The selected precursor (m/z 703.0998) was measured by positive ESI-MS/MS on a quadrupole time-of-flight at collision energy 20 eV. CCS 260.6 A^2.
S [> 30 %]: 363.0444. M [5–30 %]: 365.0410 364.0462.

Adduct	[2M+Na]+
Formula	C14H16N2O4S2
